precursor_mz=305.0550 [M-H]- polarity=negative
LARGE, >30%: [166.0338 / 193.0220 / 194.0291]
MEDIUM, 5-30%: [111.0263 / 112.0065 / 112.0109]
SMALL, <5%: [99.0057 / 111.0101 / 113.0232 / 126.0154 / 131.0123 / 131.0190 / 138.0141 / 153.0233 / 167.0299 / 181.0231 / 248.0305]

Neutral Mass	306.0616
Formula	C15H9F3N2O2
Fragments	193.0220 C9H3F2N2O-
Smiles	O=c1[nH]c(COc2ccc(F)cc2)nc2cc(F)c(F)cc12
Instrument	Bruker timsTOF Pro 2
Collision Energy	60 eV
Ccs	163.6
